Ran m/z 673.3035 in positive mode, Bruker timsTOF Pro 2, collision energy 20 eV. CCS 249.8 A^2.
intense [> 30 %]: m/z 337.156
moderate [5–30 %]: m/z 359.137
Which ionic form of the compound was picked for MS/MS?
[2M+H]+
Monoisotopic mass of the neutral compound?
336.1474
Molecular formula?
C20H20N2O3
Top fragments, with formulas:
337.156 C20H21N2O3+
